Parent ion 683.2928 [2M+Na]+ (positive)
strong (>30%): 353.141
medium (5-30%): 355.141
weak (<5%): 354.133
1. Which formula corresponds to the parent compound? C17H22N4OS
2. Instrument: Bruker timsTOF Pro 2
3. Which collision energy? 40 eV
4. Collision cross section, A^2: 267.4
